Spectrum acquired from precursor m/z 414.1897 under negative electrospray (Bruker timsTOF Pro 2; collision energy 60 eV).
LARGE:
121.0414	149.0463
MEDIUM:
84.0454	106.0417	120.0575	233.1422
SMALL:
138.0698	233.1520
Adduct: [M+HCOO]-
Formula: C18H23N7O2
Groups: amide; imidazole; pyrazole
Smiles: Cn1cc(-c2nc(C3CCCCCN3C(=O)CCc3c[nH]cn3)no2)cn1
Name: 3-(1H-imidazol-4-yl)-1-{2-[5-(1-methyl-1H-pyrazol-4-yl)-1,2,4-oxadiazol-3-yl]azepan-1-yl}propan-1-one
